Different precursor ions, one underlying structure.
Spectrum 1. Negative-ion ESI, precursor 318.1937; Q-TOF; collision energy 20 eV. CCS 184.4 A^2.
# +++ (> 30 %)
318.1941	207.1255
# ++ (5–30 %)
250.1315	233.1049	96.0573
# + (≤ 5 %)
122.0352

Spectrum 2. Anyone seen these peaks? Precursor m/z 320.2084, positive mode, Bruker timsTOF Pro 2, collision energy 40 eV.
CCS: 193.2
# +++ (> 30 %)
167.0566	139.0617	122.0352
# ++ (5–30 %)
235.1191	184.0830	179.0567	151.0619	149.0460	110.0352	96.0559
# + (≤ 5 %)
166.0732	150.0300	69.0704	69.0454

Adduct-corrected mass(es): 319.2010 from 318.1937 as [M-H]-, 319.2011 from 320.2084 as [M+H]+.
Empirical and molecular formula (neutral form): C16H25N5O2
Annotate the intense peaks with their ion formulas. from the [M+H]+ precursor, 167.0566 C6H7N4O2+, 149.0460 C6H5N4O+, 139.0617 C5H7N4O+, 122.0352 C5H4N3O+, 96.0559 C4H6N3+
Inferred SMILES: CC(C)=CCNC(=O)Nc1cnn(CC(=O)NC2CCCC2)c1
Substance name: N-cyclopentyl-2-(4-{[(3-methylbut-2-en-1-yl)carbamoyl]amino}-1H-pyrazol-1-yl)acetamide
